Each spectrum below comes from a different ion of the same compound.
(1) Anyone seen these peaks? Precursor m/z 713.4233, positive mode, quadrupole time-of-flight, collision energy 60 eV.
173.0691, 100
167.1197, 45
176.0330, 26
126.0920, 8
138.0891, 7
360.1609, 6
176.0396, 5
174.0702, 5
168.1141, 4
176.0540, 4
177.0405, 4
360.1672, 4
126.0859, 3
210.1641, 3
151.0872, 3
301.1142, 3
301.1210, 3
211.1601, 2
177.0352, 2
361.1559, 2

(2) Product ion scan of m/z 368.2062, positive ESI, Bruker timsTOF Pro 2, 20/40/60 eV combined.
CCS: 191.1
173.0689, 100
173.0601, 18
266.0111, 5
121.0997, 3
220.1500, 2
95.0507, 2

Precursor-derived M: 345.2170 from 713.4233 as [2M+Na]+; 345.2170 from 368.2062 as [M+Na]+.
Q: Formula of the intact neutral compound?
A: C18H27N5O2
Q: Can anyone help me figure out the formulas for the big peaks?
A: from the [2M+Na]+ precursor, 173.0691 C8H10N2NaO+, 168.1141 C8H14N3O+, 167.1197 C9H15N2O+, 138.0891 C6H13NNaO+
Q: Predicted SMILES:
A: CCn1cc(C2OCCCC2NCc2ccc(C(=O)N(C)C)[nH]2)cn1
